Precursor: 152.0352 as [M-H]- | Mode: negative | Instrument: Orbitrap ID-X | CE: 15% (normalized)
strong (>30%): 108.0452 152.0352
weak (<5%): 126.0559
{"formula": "C7H7NO3", "fragments": "108.0452 C6H6NO-", "class": "Pyridines and derivatives / Pyridinecarboxylic acids and derivatives", "smiles": "Cn1cc(C(=O)O)ccc1=O"}
